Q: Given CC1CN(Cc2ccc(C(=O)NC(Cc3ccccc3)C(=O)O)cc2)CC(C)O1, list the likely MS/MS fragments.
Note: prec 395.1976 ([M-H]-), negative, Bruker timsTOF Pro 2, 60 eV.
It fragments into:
30-100% | 204.139 [C13H18NO-]	146.060 [C9H8NO-]	119.049 [C8H7O-]	116.050 [C8H6N-]	91.056 [C7H7-]
5-30% | 349.194 [C22H25N2O2-]	235.099	208.088
